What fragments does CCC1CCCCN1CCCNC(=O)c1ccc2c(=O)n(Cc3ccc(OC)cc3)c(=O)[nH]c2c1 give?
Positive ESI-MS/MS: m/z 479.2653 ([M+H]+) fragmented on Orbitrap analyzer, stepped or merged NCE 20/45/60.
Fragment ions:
(114.1273 18.3%)  (121.0644 66.2%)  (201.0290 3.6%)  (203.0449 10.7%)  (281.0919 9.3%)  (309.0869 100.0%)  (366.1443 60.3%)  (479.2650 34.0%)
